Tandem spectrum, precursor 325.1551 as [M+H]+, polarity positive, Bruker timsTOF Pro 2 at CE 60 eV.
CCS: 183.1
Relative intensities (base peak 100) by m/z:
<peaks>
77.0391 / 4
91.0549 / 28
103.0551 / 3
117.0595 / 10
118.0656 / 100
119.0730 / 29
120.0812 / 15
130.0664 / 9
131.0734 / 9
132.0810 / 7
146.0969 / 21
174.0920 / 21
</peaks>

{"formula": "C19H20N2O3", "smiles": "CC(=O)Nc1ccc(OC(C)C(=O)N2CCc3ccccc32)cc1", "name": "N-(4-{[1-(2,3-dihydro-1H-indol-1-yl)-1-oxopropan-2-yl]oxy}phenyl)acetamide"}
